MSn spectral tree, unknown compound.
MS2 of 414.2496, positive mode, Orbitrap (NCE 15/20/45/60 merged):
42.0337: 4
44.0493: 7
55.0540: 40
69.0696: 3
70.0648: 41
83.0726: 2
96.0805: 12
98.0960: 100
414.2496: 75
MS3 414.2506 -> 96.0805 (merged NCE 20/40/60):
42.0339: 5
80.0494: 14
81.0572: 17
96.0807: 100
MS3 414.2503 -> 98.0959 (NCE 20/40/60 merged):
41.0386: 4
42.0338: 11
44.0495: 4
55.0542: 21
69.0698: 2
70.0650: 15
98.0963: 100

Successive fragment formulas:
C22H32N5O3+ -(C16H22N4O3)-> C6H10N+
C22H32N5O3+ -(C16H20N4O3)-> C6H12N+
Which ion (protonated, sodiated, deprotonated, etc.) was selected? [M+H]+. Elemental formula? C22H31N5O3. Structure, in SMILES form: CCn1c(=O)[nH]c2cc(C(=O)N(C)C3CCN(C4CCN(C)CC4)C3)ccc2c1=O.
